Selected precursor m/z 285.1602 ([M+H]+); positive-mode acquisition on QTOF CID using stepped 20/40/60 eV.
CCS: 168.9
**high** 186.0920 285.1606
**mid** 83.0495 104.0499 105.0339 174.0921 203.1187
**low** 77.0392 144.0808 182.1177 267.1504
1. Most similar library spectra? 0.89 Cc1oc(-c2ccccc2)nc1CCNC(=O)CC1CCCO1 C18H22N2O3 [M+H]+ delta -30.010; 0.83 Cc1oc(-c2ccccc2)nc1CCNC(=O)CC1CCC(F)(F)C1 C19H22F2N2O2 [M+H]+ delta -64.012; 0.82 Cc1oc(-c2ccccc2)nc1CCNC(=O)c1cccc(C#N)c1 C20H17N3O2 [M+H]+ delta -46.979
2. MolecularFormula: C17H20N2O2
3. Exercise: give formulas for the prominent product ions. 203.1187 C12H15N2O+, 186.0920 C12H12NO+, 174.0921 C11H12NO+, 83.0495 C5H7O+, 77.0392 C6H5+
4. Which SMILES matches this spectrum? Cc1oc(-c2ccccc2)nc1CCNC(=O)C1CCC1
